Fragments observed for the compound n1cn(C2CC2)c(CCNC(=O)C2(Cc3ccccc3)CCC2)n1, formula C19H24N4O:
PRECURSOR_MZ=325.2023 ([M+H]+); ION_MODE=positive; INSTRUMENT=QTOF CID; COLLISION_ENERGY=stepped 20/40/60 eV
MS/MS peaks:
big peaks (over 30%): 91.0549 [C7H7+] / 136.0875 [C7H10N3+] / 325.2035 [C19H25N4O+]
mid-size peaks (5 to 30%): 124.0874 [C6H10N3+] / 145.1017 [C11H13+] / 153.1140 [C7H13N4+] / 307.1925 [C19H23N4+]
small peaks (up to 5%): 117.0702 [C9H9+]
CCS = 174.7
